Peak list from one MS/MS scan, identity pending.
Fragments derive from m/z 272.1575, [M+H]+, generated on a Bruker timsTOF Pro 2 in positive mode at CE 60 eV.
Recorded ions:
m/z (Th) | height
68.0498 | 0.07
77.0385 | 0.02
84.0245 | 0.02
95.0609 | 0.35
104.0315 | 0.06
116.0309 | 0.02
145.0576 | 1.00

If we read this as [M+H]+, the neutral should be 272.1575 - 1.0073 = 271.1502 Da.
Of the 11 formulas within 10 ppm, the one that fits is C13H19F2N3O (+2.2 ppm, RDBE 5).
Main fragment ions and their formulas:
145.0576 C6H7F2N2+, loss of C7H13NO
95.0609 C5H7N2+, loss of C8H13F2NO
68.0498 C4H6N+, loss of C9H14F2N2O
Q: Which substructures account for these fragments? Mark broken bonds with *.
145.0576 *Cc1cn(C)nc1C(F)F
95.0609 *Cc1cn(C)nc1*
The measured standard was N-{[3-(difluoromethyl)-1-methyl-1H-pyrazol-4-yl]methyl}-2-oxabicyclo[4.2.0]octan-7-amine (C13H19F2N3O), SMILES C1(NCc2cn(C)nc2C(F)F)CC2OCCCC12.
